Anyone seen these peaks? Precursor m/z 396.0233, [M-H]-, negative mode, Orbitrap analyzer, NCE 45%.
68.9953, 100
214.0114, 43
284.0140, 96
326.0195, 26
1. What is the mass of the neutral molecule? 397.0304
2. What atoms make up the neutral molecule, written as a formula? C16H10ClF6NO2
3. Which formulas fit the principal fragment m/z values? 326.0195 C15H8ClF3NO2-; 68.9953 CF3-
4. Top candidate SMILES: c1ccc(C(=O)Nc2ccc(C(O)(C(F)(F)F)C(F)(F)F)cc2)c(Cl)c1
